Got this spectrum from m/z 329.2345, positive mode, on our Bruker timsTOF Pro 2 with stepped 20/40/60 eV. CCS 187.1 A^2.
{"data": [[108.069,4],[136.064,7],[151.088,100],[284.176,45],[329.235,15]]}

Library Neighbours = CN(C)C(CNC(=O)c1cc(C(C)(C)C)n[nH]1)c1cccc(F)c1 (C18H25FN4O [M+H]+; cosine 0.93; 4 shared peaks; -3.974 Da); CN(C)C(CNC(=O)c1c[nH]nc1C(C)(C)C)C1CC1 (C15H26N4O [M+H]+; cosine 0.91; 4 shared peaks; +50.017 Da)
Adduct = [M+H]+
Formula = C19H28N4O
Smiles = CC(C)c1cc(C(=O)NC(C)C(c2ccccc2)N(C)C)nn1C
Name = N-[1-(dimethylamino)-1-phenylpropan-2-yl]-1-methyl-5-(propan-2-yl)-1H-pyrazole-3-carboxamide
